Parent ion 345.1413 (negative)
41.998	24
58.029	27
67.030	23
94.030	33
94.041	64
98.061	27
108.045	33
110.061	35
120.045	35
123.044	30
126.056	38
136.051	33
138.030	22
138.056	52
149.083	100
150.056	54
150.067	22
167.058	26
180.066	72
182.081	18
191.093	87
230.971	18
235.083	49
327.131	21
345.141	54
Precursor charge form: [M-H]-
Formula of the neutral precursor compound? C13H22N4O7
Precursor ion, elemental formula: C13H21N4O7-
Structure, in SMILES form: COC(C(O)CO)C1OC(C(=O)O)=CC(N=C(N)N)C1NC(C)=O
Putative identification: Laninamivir
Instrument: Orbitrap ID-X, MSn scans merged into one pseudo-MS2
Which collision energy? stepped or merged NCE 20/30/40/60
